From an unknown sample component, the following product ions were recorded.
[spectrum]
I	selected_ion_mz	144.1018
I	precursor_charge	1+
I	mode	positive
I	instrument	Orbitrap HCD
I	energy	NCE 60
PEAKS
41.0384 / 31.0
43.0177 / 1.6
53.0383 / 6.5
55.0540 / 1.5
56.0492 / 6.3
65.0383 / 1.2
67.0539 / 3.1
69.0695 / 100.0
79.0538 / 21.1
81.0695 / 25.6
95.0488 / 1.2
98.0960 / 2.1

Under [M+H]+, neutral M equals 144.1018 - 1.0073 = 143.0945 Da.
The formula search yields C7H13NO2 as the only fit within 5 ppm (error -0.7 ppm; RDBE 2).
Fragment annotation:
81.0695 C6H9+, loss of CH5NO2
79.0538 C6H7+, loss of CH7NO2
69.0695 C5H9+, loss of C2H5NO2
67.0539 C5H7+, loss of C2H7NO2
56.0492 C3H6N+, loss of C4H8O2
53.0383 C4H5+, loss of C3H9NO2
41.0384 C3H5+, loss of C4H9NO2
Observed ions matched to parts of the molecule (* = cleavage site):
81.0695 *CC1(*)CCCC1
79.0538 *CC1(*)CCCC1
69.0695 *C1(*)CCCC1
67.0539 *C1(*)CCCC1
The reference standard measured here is 1-(aminomethyl)cyclopentanecarboxylic acid, C7H13NO2, NCC1(C(=O)O)CCCC1.
